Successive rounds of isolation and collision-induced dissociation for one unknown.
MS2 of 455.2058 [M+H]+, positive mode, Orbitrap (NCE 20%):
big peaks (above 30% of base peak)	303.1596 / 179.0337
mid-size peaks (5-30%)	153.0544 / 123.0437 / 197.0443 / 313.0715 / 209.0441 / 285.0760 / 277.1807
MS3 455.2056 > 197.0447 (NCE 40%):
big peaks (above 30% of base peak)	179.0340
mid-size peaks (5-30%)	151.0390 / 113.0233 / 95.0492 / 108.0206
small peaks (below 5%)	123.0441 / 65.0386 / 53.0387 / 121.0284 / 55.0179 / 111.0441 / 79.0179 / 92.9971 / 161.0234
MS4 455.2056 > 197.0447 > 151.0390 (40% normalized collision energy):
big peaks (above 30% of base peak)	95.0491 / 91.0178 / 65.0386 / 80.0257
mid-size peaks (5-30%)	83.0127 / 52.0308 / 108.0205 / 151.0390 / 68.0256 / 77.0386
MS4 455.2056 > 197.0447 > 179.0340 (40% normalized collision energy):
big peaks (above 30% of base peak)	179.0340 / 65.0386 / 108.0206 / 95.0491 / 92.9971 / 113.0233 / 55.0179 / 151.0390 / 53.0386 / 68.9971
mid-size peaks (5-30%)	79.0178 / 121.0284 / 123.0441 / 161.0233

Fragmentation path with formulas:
C26H31O7+ -(C17H22O2)-> C9H9O5+ -(CH2O2)-> C8H7O3+
C26H31O7+ -(C17H22O2)-> C9H9O5+ -(H2O)-> C9H7O4+
Composition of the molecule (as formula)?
C26H30O7
Predicted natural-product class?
Shikimates and Phenylpropanoids; Flavonoids
Structure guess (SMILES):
C=C(C)C(CC=C(C)C)Cc1c(O)cc(OC)c2c1OC(c1ccc(O)cc1O)C(O)C2=O
What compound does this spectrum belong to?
Kushenol I
